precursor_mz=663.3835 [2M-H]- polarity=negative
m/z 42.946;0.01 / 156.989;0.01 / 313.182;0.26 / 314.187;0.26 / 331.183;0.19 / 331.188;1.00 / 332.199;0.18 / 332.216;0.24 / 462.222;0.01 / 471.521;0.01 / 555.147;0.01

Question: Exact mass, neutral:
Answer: 332.1961
Question: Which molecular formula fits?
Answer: C16H24N6O2
Question: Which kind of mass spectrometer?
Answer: Bruker timsTOF Pro 2
Question: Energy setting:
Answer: stepped 20/40/60 eV
Question: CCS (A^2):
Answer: 242.0
